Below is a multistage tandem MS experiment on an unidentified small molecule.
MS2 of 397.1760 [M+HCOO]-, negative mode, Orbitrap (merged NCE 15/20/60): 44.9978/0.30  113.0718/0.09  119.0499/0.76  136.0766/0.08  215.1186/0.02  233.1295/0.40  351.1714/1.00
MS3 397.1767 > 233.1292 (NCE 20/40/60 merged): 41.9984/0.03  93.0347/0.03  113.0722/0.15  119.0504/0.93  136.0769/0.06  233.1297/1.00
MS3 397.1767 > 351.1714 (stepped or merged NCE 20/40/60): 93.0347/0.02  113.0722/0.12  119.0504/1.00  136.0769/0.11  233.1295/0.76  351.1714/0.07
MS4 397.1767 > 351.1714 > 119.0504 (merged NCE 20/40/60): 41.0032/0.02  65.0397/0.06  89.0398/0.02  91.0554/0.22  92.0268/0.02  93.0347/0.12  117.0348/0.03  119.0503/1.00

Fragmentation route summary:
C22H25N2O5- -(C9H8O3)-> C13H17N2O2-
C22H25N2O5- -(CH2O2)-> C21H23N2O3- -(C13H16N2O2)-> C8H7O-
formula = C21H24N2O3
smiles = CC(NC(=O)C1CCCN1C(=O)Cc1ccccc1)c1cccc(O)c1
